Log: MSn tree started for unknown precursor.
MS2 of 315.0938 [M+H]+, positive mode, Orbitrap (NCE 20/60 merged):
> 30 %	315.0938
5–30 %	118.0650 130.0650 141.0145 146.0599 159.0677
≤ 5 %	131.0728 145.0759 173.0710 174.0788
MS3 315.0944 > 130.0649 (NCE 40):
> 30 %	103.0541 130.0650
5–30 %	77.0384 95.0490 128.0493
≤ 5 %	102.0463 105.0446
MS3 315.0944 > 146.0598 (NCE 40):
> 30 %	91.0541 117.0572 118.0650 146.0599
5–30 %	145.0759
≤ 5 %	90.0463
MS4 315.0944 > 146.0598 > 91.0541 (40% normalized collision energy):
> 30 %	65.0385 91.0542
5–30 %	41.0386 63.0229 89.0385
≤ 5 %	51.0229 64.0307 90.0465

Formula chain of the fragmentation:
C17H13F2N2O2+ -(C8H5F2NO2)-> C9H8N+
C17H13F2N2O2+ -(C8H5F2NO)-> C9H8NO+ -(C2HNO)-> C7H7+
Q: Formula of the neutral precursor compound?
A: C17H12F2N2O2
Q: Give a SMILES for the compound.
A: O=C(NCc1ccnc(-c2ccco2)c1)c1c(F)cccc1F
